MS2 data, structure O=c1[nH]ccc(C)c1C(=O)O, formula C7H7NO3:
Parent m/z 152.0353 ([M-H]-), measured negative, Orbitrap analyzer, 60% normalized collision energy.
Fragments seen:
tall [> 30 %] | 108.045 [C6H6NO-]
medium [5–30 %] | 93.021 [C5H3NO-] / 80.050 [C5H6N-] / 67.018 / 66.034 [C4H4N-] / 41.003 / 40.019
short [≤ 5 %] | 107.037 [C6H5NO-] / 106.029 [C6H4NO-] / 68.014 / 64.019 [C4H2N-] / 41.998 [CNO-]
